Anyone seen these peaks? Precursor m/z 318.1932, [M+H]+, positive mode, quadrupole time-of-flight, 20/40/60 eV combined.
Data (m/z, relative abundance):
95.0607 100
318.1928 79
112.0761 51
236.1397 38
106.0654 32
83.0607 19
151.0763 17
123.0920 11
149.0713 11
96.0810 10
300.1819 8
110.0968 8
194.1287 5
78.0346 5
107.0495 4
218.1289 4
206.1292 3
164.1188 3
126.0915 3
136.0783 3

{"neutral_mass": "317.1852", "fragments": "236.1397 C12H18N3O2+; 112.0761 C6H10NO+; 106.0654 C7H8N+; 95.0607 C5H7N2+; 83.0607 C4H7N2+", "formula": "C16H23N5O2", "rdbe": "8", "groups": "alcohol; tertiary amine; piperidine; imidazole", "smiles": "Cn1ccnc1CN1CCCC(O)(Cc2nc(C3CC3)no2)C1"}
